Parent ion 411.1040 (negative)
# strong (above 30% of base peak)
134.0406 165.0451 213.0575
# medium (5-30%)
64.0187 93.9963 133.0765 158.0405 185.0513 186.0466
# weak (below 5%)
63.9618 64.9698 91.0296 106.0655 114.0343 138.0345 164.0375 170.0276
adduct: [M-H]-
neutral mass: 412.1118
candidate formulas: C24H19F3OS (+1.0 ppm), C19H17FN6O2S (-1.2 ppm), C12H19F6N4O3P (+3.3 ppm); 114 CHNOPSFCl formulas within 5 ppm
formula: C19H17FN6O2S
precursor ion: C19H16FN6O2S-
fragments: 170.0276 C7H8NO2S-, 93.9963 CH4NO2S-, 64.9698 HO2S-
smiles: CNS(=O)(=O)c1ccc(CNc2ccc3nnc(-c4ccccc4F)n3n2)cc1
instrument: Orbitrap ID-X
collision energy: NCE 60
